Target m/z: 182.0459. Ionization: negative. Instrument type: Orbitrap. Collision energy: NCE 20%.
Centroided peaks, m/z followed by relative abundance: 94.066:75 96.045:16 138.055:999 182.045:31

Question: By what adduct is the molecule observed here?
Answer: [M-H]-
Question: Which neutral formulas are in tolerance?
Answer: C8H9NO4 (+0.1 ppm), C6H11F2NOS (+1.3 ppm)
Question: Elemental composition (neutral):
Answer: C8H9NO4
Question: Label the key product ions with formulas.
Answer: 94.066 C6H8N-
Question: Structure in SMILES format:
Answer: Cc1cc(O)cc(=O)n1CC(=O)O
